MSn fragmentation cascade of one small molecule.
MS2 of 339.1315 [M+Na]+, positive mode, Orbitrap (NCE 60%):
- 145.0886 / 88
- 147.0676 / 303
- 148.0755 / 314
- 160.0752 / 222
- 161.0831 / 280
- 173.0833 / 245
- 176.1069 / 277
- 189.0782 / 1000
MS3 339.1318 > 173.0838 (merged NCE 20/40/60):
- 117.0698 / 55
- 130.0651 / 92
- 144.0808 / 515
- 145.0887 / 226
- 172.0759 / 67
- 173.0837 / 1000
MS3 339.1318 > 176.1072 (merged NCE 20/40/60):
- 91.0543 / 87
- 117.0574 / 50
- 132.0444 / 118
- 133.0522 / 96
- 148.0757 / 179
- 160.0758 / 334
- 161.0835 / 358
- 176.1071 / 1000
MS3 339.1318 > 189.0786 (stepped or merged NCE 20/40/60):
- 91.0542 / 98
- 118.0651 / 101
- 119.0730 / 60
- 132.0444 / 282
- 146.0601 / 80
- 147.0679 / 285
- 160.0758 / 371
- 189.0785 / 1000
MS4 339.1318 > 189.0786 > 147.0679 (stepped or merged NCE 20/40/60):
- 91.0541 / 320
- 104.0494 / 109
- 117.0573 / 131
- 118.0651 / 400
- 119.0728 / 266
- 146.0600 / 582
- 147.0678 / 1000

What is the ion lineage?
C17H20N2NaO4+ -(C6H9NNaO3)-> C11H11NO+
C17H20N2NaO4+ -(C6H6NNaO3)-> C11H14NO+
C17H20N2NaO4+ -(C6H9NNaO2)-> C11H11NO2+ -(C2H2O)-> C9H9NO+
Formula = C17H20N2O4
Smiles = COc1cccc2c1N(C(=O)COCc1cc(C)on1)CCC2
